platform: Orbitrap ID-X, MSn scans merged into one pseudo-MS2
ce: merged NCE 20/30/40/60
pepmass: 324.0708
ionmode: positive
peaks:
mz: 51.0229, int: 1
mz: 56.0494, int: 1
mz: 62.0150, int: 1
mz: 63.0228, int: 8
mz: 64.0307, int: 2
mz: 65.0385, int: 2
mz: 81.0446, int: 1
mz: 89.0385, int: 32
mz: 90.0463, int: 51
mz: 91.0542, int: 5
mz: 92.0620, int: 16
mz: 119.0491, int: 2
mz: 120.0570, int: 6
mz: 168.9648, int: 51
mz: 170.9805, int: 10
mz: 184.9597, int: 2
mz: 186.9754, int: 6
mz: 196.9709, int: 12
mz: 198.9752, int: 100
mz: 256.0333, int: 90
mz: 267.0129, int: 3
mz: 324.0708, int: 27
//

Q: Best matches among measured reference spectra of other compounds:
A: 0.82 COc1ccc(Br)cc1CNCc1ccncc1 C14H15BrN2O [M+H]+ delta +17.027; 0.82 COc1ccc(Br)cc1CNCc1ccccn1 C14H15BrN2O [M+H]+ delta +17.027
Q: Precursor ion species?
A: [M+H]+
Q: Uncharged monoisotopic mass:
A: 323.0633
Q: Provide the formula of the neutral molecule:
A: C14H18BrN3O
Q: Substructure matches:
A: methoxy, secondary amine, benzene ring, imidazole, aryl bromide
Q: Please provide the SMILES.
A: COc1ccc(Br)cc1CNCCCn1ccnc1
